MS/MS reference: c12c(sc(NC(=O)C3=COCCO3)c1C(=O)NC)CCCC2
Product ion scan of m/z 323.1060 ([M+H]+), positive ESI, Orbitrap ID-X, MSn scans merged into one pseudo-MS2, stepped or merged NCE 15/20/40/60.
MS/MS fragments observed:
113.0233:60 192.0478:5 206.0271:18 208.0429:6 236.0742:6 264.0690:2 292.0640:100
